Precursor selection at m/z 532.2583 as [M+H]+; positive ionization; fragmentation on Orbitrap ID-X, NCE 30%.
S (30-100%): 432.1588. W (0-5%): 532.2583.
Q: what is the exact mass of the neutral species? 531.2513. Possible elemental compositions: C29H34ClN7O (-0.6 ppm), C19H40ClFN7O5P (+1.7 ppm), C17H36F2N9O6P (+3.0 ppm); 129 CHNOPSFCl formulas within 5 ppm. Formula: C29H34ClN7O. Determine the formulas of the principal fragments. 432.1588 C24H23ClN5O+. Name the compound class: Phenylpiperidines. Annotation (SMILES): COc1cc(N2CCC(N3CCN(C)CC3)CC2)ccc1Nc1ncc(Cl)c(-c2c[nH]c3ccccc23)n1. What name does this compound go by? HG-14-10-04.
